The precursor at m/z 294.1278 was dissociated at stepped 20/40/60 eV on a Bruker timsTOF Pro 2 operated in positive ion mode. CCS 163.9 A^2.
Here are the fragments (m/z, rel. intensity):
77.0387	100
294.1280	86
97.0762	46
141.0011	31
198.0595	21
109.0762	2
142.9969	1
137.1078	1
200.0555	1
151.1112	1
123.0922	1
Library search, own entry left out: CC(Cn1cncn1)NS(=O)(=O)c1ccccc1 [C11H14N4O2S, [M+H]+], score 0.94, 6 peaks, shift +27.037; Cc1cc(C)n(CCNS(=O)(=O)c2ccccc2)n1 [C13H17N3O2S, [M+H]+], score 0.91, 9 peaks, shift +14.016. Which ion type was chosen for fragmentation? [M+H]+. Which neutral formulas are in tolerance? C14H19N3O2S (+2.5 ppm), C6H15F4N7O2 (-6.2 ppm), C16H20ClNO2 (+7.7 ppm); 27 CHNOPSFCl formulas within 10 ppm. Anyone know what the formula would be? C14H19N3O2S. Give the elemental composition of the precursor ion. C14H20N3O2S+. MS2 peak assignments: 141.0011 C6H5O2S+, 97.0762 C5H9N2+, 77.0387 C6H5+. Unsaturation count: 7. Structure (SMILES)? O=S(=O)(NCC(C)n1nc(C)cc1C)c1ccccc1. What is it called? N-[2-(3,5-dimethyl-1H-pyrazol-1-yl)propyl]benzenesulfonamide.
